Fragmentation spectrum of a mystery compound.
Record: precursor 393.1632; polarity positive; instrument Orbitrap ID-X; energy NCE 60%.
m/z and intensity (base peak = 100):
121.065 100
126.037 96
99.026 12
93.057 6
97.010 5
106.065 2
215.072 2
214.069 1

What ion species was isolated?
[M+H]+
Formula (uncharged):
C23H24N2O2S
Identify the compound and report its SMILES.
C(C(=O)NCC(c1cccs1)N1CCc2ccccc21)c1ccc(OC)cc1
